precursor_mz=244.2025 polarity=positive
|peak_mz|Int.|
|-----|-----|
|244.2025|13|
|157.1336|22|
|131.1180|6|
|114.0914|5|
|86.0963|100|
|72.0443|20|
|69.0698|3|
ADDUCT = [M+H]+
CANDIDATE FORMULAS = C12H25N3O2 (+2.2 ppm)
FORMULA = C12H25N3O2
FRAGMENTS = 157.1336 C8H17N2O+; 131.1180 C6H15N2O+; 114.0914 C6H12NO+; 86.0963 C5H12N+; 72.0443 C3H6NO+
SMILES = CCC(C)C(N)C(=O)NCCN1CCOCC1
INSTRUMENT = Orbitrap ID-X
COLLISION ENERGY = 30% (normalized)
